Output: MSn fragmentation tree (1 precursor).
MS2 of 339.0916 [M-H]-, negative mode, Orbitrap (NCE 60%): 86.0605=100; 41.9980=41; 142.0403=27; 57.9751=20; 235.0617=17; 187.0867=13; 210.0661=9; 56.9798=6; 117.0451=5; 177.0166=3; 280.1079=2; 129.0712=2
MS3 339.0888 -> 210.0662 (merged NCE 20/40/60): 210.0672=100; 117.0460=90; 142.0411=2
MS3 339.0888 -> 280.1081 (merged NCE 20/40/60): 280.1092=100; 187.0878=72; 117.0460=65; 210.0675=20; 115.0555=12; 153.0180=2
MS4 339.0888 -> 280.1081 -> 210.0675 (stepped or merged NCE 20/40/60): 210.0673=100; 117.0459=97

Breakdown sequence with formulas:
C17H15N4O2S- -(C5H7NOS)-> C12H8N3O-
C17H15N4O2S- -(CHNS)-> C16H14N3O2- -(C4H6O)-> C12H8N3O-
Question: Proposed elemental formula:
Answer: C17H16N4O2S
Question: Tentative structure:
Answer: CCCC(=O)NC(=S)Nc1cccc(-c2nc3ncccc3o2)c1
